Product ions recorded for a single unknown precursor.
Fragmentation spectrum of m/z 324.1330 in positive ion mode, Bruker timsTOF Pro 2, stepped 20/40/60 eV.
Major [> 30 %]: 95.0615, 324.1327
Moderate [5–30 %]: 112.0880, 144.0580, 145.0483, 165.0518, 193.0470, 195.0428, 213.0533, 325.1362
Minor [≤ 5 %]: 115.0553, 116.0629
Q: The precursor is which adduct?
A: [M+H]+
Q: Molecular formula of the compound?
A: C16H16F3N3O
Q: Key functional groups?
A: amide; benzene ring; imidazole; trifluoromethyl
Q: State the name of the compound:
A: N-[(1-methyl-1H-imidazol-2-yl)methyl]-2-[3-(trifluoromethyl)phenyl]cyclopropane-1-carboxamide
Q: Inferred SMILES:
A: Cn1ccnc1CNC(=O)C1CC1c1cccc(C(F)(F)F)c1
